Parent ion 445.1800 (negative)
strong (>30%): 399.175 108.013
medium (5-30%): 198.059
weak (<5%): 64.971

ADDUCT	[M+HCOO]-
CANDIDATE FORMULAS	C22H28N2O3S (-0.7 ppm), C14H27ClF6N4 (-2.6 ppm), C13H27F2N6O4P (+4.6 ppm); 107 CHNOPSFCl formulas within 10 ppm
FORMULA	C22H28N2O3S
FRAGMENTS	399.175 C22H27N2O3S-; 198.059 C9H12NO2S-; 108.013 C2H6NO2S-
SMILES	Cc1ccc(S(=O)(=O)N(C)C)cc1C(=O)NC(C)c1ccc2c(c1)CCCC2
INSTRUMENT	Bruker timsTOF Pro 2
COLLISION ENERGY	stepped 20/40/60 eV
CCS	208.0
